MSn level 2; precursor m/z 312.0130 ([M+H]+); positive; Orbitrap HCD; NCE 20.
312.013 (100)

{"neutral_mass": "311.0058", "formula": "C15H10BrN3", "rdbe": "12"}
